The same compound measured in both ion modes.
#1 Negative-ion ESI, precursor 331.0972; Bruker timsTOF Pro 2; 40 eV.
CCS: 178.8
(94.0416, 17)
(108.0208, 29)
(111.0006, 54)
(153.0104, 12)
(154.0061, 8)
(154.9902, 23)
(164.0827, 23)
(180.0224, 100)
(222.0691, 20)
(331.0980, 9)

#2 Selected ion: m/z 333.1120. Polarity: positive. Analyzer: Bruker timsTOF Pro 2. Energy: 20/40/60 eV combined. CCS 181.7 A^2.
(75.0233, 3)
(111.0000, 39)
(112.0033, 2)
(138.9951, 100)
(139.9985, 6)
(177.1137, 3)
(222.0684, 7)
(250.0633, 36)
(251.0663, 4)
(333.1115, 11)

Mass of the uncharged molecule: 332.1045 from 331.0972 as [M-H]-, 332.1047 from 333.1120 as [M+H]+.
Predicted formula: C16H17ClN4O2. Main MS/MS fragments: from the [M+H]+ precursor, 250.0633 C13H13ClNO2+, 222.0684 C12H13ClNO+, 177.1137 C9H13N4+, 138.9951 C7H4ClO+, 111.0000 C6H4Cl+. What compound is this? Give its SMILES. O=C(Nc1cn[nH]c1)C1CCCN(C(=O)c2ccc(Cl)cc2)C1.
